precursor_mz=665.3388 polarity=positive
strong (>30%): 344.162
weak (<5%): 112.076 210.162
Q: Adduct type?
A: [2M+Na]+
Q: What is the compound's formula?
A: C18H24FNO3
Q: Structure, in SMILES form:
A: COc1ccc(F)c(OC)c1C(=O)NC1CC2CCCC(C2)C1
Q: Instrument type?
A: Bruker timsTOF Pro 2
Q: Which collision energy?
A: 60 eV
Q: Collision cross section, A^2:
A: 262.9
